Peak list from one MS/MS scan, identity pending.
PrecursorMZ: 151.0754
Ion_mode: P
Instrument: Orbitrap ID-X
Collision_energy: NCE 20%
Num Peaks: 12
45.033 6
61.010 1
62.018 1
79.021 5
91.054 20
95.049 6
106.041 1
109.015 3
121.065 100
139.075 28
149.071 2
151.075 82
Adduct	[M+H-H2O]+
Neutral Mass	168.0786
Precursor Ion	C9H11O2+
Fragments	139.075 C8H11O2+, 121.065 C8H9O+, 95.049 C6H7O+, 91.054 C7H7+
Neutral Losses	CH2O (formaldehyde) to 121.065
Diagnostic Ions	121.065 = methoxybenzyl; 91.054 = benzyl/tropylium
Formula	C9H12O3
Rdbe	4
Class	Benzene and substituted derivatives / Methoxybenzenes
Groups	alcohol, methoxy, benzene ring
Name	2,4-Dimethoxybenzyl alcohol
Smiles	COc1ccc(CO)c(OC)c1
